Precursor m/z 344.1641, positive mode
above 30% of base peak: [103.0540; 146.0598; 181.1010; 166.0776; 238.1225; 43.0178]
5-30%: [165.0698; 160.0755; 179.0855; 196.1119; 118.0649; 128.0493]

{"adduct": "[M+H]+", "neutral_mass": "343.1572", "candidate_formulas": "C23H21NO2 (-1.2 ppm), C14H23FN5O2P (-1.5 ppm), C13H27FNO6P (+2.4 ppm), C16H21N7S (-3.2 ppm), C13H30NO5PS (-4.1 ppm); 26 CHNOPSFCl formulas within 5 ppm", "formula": "C23H21NO2", "fragments": "238.1225 C16H16NO+; 181.1010 C14H13+; 166.0776 C13H10+; 165.0698 C13H9+; 160.0755 C10H10NO+; 146.0598 C9H8NO+; 103.0540 C8H7+; 43.0178 C2H3O+", "smiles": "CC(=O)c1cccc(NC(=O)C(C)(c2ccccc2)c2ccccc2)c1", "instrument": "Orbitrap ID-X", "collision_energy": "NCE 60"}
